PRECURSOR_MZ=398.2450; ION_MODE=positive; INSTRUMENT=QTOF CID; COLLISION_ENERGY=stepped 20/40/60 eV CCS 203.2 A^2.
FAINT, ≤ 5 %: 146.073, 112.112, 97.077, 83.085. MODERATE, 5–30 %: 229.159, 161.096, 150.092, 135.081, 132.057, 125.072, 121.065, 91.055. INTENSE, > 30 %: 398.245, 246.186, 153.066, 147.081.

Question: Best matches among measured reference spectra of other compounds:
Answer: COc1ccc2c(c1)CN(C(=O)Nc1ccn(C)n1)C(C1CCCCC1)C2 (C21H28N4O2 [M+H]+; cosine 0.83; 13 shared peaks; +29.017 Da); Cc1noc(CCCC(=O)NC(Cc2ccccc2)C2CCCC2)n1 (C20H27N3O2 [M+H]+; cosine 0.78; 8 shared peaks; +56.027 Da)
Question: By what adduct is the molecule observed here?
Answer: [M+H]+
Question: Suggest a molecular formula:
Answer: C23H31N3O3
Question: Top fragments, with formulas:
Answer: 246.186 C16H24NO+, 153.066 C7H9N2O2+, 147.081 C10H11O+, 132.057 C7H6N3+, 125.072 C6H9N2O+
Question: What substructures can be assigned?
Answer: amide; methoxy; benzene ring
Question: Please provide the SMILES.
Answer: COc1ccc2c(c1)CN(C(=O)CCCc1nc(C)no1)C(C1CCCCC1)C2
